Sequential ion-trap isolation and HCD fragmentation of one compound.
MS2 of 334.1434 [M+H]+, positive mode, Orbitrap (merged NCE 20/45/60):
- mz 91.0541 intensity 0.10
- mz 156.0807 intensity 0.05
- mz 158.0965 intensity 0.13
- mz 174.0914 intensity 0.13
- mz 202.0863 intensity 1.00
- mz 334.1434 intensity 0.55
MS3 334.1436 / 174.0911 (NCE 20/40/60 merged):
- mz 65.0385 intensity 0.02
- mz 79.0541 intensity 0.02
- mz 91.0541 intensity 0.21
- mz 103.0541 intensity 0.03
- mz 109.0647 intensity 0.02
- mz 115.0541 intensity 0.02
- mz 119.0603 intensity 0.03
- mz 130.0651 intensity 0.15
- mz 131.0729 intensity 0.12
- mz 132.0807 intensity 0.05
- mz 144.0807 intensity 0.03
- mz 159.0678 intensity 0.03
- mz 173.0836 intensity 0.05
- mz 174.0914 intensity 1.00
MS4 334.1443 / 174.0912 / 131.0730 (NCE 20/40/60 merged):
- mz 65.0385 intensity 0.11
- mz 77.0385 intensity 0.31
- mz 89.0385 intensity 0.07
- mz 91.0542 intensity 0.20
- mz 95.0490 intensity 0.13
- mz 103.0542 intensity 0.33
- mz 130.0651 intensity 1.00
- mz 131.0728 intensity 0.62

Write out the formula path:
C21H20NO3+, minus C10H8O2 gives C11H12NO+, minus C2H3O gives C9H9N+
FORMULA	C21H19NO3
SMILES	C(=O)(c1ccccc1)C(C)OC(=O)c1cc(C)nc2ccc(C)cc12
NAME	1-oxo-1-phenylpropan-2-yl 2,6-dimethylquinoline-4-carboxylate
